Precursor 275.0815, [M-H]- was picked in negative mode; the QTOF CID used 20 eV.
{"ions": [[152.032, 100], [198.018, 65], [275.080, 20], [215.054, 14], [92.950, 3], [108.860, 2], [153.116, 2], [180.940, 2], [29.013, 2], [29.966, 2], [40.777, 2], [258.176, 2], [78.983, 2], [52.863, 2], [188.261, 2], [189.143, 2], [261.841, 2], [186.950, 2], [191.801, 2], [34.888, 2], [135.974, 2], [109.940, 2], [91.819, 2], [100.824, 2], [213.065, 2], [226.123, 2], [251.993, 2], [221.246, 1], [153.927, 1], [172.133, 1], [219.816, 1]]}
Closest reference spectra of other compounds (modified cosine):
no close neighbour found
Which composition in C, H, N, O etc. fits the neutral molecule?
C12H12F4N2O
Parent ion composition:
C12H11F4N2O-
SMILES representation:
c1cc(F)ccc1C(NC(=O)NCC=C)C(F)(F)F
